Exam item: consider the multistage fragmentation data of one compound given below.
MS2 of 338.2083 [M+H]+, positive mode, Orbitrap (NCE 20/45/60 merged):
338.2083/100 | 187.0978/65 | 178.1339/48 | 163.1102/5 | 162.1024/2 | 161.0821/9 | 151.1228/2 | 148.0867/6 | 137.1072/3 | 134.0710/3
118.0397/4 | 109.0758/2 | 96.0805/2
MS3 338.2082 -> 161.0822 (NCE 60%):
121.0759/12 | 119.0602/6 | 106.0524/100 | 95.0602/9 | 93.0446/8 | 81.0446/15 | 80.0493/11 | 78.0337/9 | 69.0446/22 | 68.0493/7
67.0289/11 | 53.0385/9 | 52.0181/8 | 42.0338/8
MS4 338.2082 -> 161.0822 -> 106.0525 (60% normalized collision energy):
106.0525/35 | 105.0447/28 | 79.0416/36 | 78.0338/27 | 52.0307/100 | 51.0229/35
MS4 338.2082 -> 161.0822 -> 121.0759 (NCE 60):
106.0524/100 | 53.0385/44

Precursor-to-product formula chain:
C18H24N7+ -(C10H15N3)-> C8H9N4+ -(C2H3N2)-> C6H6N2+
C18H24N7+ -(C10H15N3)-> C8H9N4+ -(CN2)-> C7H9N2+
{"formula": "C18H23N7", "smiles": "c1cnn2ccc(N3CCN(c4nc(C)nc(C)c4CC)CC3)nc12"}
